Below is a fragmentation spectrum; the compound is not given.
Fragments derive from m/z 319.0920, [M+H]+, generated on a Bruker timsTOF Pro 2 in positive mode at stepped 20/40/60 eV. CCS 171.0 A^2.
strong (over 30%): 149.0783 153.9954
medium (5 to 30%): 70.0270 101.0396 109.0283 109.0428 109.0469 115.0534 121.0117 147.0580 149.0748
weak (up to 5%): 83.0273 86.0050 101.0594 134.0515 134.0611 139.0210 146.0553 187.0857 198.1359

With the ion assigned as [M+H]+, the free molecule has mass 319.0920 - 1.0073 = 318.0847.
74 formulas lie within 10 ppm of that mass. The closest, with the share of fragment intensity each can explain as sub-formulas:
C13H16F2N2O3S -0.8 ppm, 96%
C8H17ClF2N6OS +1.9 ppm, 97%
C16H15FN2O2S +2.8 ppm, 96%
C8H20ClFN6S2 -5.1 ppm, 82%
C11H16ClFN6S +5.5 ppm, 95%
Coverage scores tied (C16H15FN2O2S, C8H17ClF2N6OS); formula set to C16H15FN2O2S (+2.8 ppm, RDBE 10).
Proposed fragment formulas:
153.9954 C6H4NO2S+, loss of C10H12FN
115.0534 C9H7+, loss of C7H9FN2O2S
Possible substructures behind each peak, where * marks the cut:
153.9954 *C(=O)c1cc(C(N)=O)cs1
Everything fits NC(=O)c1csc(C(=O)NC(c2ccc(F)cc2)C2CC2)c1, a C16H15FN2O2S molecule.
